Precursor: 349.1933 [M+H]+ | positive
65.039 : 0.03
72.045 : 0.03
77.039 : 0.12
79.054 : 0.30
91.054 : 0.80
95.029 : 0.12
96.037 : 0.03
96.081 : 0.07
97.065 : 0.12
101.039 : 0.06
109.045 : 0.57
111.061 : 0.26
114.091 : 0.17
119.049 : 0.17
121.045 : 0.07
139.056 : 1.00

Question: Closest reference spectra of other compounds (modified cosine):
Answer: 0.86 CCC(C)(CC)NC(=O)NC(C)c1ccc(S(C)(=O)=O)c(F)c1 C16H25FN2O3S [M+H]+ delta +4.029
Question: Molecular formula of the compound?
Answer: C19H25FN2O3
Question: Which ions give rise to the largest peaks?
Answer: 139.056 C8H8FO+; 109.045 C7H6F+; 91.054 C7H7+
Question: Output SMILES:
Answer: C(C)(NC(=O)NC1CC2CCC1O2)c1ccc(OCC2CC2)c(F)c1
Question: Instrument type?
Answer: Bruker timsTOF Pro 2
Question: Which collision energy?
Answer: 60 eV
Question: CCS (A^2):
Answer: 188.2
